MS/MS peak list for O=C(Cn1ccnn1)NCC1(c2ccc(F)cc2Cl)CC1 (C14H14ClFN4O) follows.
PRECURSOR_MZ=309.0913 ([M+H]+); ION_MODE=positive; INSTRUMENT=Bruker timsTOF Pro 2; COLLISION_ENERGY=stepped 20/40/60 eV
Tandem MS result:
| mz | Intensity % |
| ---: | ---: |
| 133.0455 | 13 |
| 143.0067 | 44 |
| 147.0615 | 39 |
| 148.0687 | 55 |
| 155.0065 | 26 |
| 160.0689 | 9 |
| 183.0380 | 60 |
| 309.0918 | 100 |
